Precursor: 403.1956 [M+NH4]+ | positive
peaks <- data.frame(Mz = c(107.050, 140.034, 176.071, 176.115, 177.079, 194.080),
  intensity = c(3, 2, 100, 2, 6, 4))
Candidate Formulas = C18H22F3N3O3 (+1.2 ppm), C16H24F5N3S (+1.7 ppm), C16H27F3NO4P (-3.1 ppm); 87 CHNOPSFCl formulas within 10 ppm
Formula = C18H22F3N3O3
Smiles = CC(=O)Nc1cc(C(=O)NCC2CCN(C(=O)C(F)(F)F)CC2)ccc1C
Name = 3-acetamido-4-methyl-N-{[1-(2,2,2-trifluoroacetyl)piperidin-4-yl]methyl}benzamide
Instrument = Bruker timsTOF Pro 2
Collision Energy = 40 eV
Ccs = 265.0
